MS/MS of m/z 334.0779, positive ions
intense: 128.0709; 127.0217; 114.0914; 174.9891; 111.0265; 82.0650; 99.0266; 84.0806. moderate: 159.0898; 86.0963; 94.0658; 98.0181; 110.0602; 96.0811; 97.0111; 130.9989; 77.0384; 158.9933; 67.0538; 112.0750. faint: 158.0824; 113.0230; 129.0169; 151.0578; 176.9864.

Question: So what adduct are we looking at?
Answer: [M+H]+
Question: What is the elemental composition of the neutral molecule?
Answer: C13H19NO5S2
Question: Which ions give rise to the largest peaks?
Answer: 174.9891 C6H7O2S2+, 128.0709 C6H10NO2+, 114.0914 C6H12NO+, 111.0265 C6H7S+, 82.0650 C5H8N+
Question: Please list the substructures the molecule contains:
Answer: carboxylic acid; sulfonamide; morpholine; thiophene
Question: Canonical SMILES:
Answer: Cc1cc(C)c(S(=O)(=O)N2CC(C)(C)OCC2C(=O)O)s1
Question: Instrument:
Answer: Bruker timsTOF Pro 2
Question: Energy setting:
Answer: 40 eV
Question: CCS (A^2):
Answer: 164.1
